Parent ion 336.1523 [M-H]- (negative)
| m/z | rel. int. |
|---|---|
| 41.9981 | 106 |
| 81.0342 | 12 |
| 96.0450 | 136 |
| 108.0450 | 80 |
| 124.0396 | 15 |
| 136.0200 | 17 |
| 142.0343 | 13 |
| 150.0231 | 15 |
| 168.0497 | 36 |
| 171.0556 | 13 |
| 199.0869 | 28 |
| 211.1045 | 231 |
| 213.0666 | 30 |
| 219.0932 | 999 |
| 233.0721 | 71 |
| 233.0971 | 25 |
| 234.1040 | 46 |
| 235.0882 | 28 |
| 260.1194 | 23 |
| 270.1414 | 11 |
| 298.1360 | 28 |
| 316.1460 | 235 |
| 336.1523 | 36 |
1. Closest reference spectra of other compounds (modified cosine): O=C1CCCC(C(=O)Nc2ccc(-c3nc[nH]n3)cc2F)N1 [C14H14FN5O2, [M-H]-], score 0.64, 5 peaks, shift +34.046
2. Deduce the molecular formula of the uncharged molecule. C17H21F2N3O2
3. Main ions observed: 316.1460 C17H19FN3O2-; 211.1045 C11H13F2N2-; 96.0450 C5H6NO-
4. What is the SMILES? O=C1CCCC(C(=O)Nc2cc(F)c(F)cc2N2CCCCC2)N1
5. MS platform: Orbitrap ID-X
6. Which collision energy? NCE 45%
